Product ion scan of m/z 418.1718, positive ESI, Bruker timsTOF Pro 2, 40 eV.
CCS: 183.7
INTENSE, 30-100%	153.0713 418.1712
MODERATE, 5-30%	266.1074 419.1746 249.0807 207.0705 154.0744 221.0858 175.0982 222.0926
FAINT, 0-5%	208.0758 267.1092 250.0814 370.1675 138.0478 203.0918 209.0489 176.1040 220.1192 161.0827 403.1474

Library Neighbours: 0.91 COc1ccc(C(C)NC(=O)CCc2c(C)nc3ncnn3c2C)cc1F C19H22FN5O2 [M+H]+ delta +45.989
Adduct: [M+H]+
Formula: C20H24FN5O2S
Fragments: 266.1074 C11H16N5OS+, 249.0807 C11H13N4OS+, 153.0713 C9H10FO+
Rdbe: 11
Smiles: COc1ccc(C(C)NC(=O)CCc2c(C)nc3nc(SC)nn3c2C)cc1F
